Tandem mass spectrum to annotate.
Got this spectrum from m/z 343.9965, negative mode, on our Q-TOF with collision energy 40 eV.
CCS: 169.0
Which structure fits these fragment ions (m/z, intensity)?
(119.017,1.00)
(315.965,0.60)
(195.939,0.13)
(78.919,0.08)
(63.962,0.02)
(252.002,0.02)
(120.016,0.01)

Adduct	[M-H]-
Neutral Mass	345.0034
Precursor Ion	C13H15BrNO3S-
Fragments	315.965 C11H11BrNO3S-; 195.939 C7H3BrNO-; 119.017 C4H7O2S-
Neutral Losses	C2H4 (ethylene) to 315.965
Diagnostic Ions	78.919 = bromide
Formula	C13H16BrNO3S
Rdbe	6
Groups	sulfonamide; benzene ring; aryl bromide
Smiles	O1CCC(NS(=O)(=O)C2(C)CC2)c2cccc(Br)c21
